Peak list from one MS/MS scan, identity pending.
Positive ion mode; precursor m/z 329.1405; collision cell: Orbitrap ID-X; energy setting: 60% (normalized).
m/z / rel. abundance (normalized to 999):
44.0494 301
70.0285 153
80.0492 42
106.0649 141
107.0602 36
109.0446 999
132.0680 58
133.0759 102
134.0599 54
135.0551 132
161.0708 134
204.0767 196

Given [M+H]+, one obtains M = 329.1405 - 1.0073 = 328.1332 Da.
Candidates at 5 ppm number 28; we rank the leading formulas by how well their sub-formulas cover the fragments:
C17H17FN4O2 -1.0 ppm, 100%
C14H18F2N4O3 -4.5 ppm, 100%
C12H18ClFN8 +1.6 ppm, 93%
Explained-intensity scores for C17H17FN4O2 and C14H18F2N4O3 are indistinguishable; the molecular formula is C17H17FN4O2 (-1.0 ppm, RDBE 11).
Can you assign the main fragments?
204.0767 C10H10N3O2+, loss of C7H8FN
161.0708 C9H9N2O+, loss of C8H9FN2O
135.0551 C7H7N2O+, loss of C10H11FN2O
109.0446 C7H6F+, loss of C10H12N4O2; fluorobenzyl
106.0649 C7H8N+, loss of C10H10FN3O2
70.0285 C3H4NO+, loss of C14H14FN3O
44.0494 C2H6N+, loss of C15H12FN3O2
The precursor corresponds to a C17H17FN4O2 species with structure O=C(NCCn1cc(-c2ccco2)cn1)NCc1ccc(F)cc1.
